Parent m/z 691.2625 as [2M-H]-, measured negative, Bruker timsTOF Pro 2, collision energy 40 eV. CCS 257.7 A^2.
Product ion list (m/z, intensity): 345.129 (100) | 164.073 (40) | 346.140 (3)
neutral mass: 346.1351
formula: C18H22N2O3S
precursor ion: C36H43N4O6S2-
fragments: 164.073 C9H10NO2-
smiles: CC(C)(C)c1nc(CC(=O)NC(Cc2ccccc2)C(=O)O)cs1
name: 2-[2-(2-tert-butyl-1,3-thiazol-4-yl)acetamido]-3-phenylpropanoic acid
